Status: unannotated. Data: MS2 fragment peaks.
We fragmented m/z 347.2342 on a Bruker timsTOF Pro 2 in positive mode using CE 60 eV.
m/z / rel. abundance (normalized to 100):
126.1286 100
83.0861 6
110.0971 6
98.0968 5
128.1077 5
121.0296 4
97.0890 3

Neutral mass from [M+H]+: 347.2342 - 1.0073 = 346.2269 Da.
Even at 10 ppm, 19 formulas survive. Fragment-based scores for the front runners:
C17H31FN2O4 +0.4 ppm, 97%
C13H30N8OS +1.7 ppm, 100%
C18H27FN6 -3.5 ppm, 97%
C20H30N2O3 +3.7 ppm, 100%
C15H31ClN6O +6.2 ppm, 100%
Product-ion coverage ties C20H30N2O3 with C13H30N8OS; formula assigned as C20H30N2O3 (+3.7 ppm, RDBE 7).
Diagnostic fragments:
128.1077 C7H14NO+, loss of C13H17NO2
126.1286 C8H16N+, loss of C12H15NO3
121.0296 C7H5O2+, loss of C13H26N2O
110.0971 C7H12N+, loss of C13H19NO3
98.0968 C6H12N+, loss of C14H19NO3
97.0890 C6H11N+, loss of C14H20NO3
83.0861 C6H11+, loss of C14H20N2O3
Fragment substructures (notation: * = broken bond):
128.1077 *OCCN1CCCCC1*
126.1286 *CCN1CCCCC1C
121.0296 *Oc1ccccc1C(*)=O
110.0971 *CN1CCCCC1C
The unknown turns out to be 1-{2-[2-(2-methylpiperidin-1-yl)ethoxy]benzoyl}piperidin-3-ol; its formula is C20H30N2O3 and its SMILES is CC1CCCCN1CCOc1ccccc1C(=O)N1CCCC(O)C1.
